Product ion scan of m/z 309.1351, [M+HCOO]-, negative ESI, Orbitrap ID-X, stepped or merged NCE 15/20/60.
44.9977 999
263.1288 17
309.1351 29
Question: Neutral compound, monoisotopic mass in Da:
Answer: 264.1362
Question: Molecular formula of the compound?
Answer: C15H20O4
Question: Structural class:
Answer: Prenol lipids
Question: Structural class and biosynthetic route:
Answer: Terpenoids / Sesquiterpenoids
Question: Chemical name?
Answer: Graniline
Question: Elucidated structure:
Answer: C12CC3C(=C)C(=O)OC3CC1(C)C(O)CC(O)C2=C
Question: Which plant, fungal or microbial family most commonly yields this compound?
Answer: Asteraceae
